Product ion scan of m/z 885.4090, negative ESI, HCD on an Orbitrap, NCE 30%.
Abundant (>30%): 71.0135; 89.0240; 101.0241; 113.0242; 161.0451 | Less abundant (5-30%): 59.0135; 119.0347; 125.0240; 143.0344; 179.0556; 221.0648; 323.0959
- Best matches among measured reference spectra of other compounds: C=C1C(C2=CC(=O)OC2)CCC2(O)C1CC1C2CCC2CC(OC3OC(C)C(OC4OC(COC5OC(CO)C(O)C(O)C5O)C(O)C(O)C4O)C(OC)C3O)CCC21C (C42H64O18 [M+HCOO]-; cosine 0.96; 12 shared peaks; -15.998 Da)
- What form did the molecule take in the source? [M+HCOO]-
- Deduce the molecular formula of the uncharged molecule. C42H64O17
- Major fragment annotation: 323.0959 C12H19O10-, 161.0451 C6H9O5-, 119.0347 C4H7O4-, 113.0242 C5H5O3-, 101.0241 C4H5O3-, 89.0240 C3H5O3-, 71.0135 C3H3O2-, 59.0135 C2H3O2-
- Seeing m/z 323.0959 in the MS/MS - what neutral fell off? C31H46O9
- Likely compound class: Organic oxygen compounds > Organooxygen compounds > Carbohydrates and carbohydrate conjugates
- Anyone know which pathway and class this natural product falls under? Terpenoids; Steroids; Cardenolides
- Annotated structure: COC1CC(OC2CCC3(C)C(CCC45CCC(C6=CC(=O)OC6)C(C)(CCC43)C5=O)C2)OC(C)C1OC1OC(COC2OC(CO)C(O)C(O)C2O)C(O)C(O)C1O
- What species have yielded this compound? Nerium oleander
